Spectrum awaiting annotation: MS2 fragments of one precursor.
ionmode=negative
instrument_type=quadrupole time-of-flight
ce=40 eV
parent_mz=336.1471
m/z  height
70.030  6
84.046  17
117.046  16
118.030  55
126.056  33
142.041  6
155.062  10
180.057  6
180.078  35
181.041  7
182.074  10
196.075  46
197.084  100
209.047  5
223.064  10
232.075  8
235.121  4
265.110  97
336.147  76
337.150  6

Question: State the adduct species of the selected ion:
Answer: [M-H]-
Question: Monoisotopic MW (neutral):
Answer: 337.1539
Question: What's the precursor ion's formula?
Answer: C18H18N5O2-
Question: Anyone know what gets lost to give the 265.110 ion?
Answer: C3H5NO
Question: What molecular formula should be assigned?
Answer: C18H19N5O2
Question: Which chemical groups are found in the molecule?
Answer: amide, lactam, nitrile, benzene ring, pyrazole
Question: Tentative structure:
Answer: c1c(NC(=O)C2(C)CCC(=O)NC2)nn(-c2cccc(C#N)c2)c1C
